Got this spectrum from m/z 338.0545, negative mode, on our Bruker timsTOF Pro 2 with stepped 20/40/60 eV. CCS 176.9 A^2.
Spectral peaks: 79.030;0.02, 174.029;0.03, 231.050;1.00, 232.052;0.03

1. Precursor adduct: [M-H]-
2. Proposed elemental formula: C10H12F3N5O3S
3. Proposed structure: Cn1cc(-c2noc(CCNS(C)(=O)=O)n2)c(C(F)(F)F)n1
4. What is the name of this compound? N-(2-{3-[1-methyl-3-(trifluoromethyl)-1H-pyrazol-4-yl]-1,2,4-oxadiazol-5-yl}ethyl)methanesulfonamide
